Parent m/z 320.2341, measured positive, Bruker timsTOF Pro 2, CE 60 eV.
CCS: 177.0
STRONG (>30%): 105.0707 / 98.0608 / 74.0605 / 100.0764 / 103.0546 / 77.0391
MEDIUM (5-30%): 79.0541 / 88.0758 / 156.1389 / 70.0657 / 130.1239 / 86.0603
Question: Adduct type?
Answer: [M+H]+
Question: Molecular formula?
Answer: C18H29N3O2
Question: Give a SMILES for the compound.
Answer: CC(C)CN1CCOC(CNC(=O)NCCc2ccccc2)C1
